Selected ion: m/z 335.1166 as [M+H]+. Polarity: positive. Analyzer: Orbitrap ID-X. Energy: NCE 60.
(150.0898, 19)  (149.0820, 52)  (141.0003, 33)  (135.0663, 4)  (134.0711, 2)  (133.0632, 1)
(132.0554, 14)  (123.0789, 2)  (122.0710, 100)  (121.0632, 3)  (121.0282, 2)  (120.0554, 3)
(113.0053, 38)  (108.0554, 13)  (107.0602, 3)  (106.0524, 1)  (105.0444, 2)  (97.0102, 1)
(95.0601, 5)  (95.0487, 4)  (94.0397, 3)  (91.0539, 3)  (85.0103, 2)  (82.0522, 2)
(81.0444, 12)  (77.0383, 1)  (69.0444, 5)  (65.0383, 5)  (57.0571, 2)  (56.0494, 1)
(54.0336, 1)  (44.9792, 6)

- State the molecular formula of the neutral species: C15H18N4O3S
- What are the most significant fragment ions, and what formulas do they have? 150.0898 C7H10N4+; 149.0820 C7H9N4+; 141.0003 C6H5O2S+; 122.0710 C6H8N3+; 113.0053 C5H5OS+
- Neutral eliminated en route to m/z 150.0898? C8H9O3S
- In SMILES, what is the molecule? CCOc1ccccc1S(=O)(=O)NCCn1ccn2nccc12
